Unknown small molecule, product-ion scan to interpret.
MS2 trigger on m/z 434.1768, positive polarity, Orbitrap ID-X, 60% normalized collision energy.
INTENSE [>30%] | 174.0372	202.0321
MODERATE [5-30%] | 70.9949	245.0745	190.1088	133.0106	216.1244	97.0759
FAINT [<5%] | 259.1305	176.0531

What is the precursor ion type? [M+H]+
Molecular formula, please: C22H23N7OS
SMILES: c1(C)cc(C)n(-c2cc(NCCNC(=O)c3sc(-c4ccccc4)nc3C)ncn2)n1
